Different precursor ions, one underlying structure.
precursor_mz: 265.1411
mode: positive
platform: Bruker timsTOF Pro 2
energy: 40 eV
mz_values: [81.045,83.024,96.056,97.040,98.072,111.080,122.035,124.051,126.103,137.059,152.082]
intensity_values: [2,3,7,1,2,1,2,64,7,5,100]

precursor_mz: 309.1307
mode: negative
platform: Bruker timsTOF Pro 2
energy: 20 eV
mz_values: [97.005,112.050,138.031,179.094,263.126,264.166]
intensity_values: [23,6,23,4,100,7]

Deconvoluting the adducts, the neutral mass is 264.1338 from 265.1411 as [M+H]+; 264.1325 from 309.1307 as [M+HCOO]-.
FORMULA	C11H16N6O2
FRAGMENTS	from the [M+H]+ precursor, 152.082 C7H10N3O+, 126.103 C6H12N3+, 124.051 C5H6N3O+, 96.056 C4H6N3+
SMILES	CCc1cc(NC(=O)NCc2nc(C)no2)n(C)n1
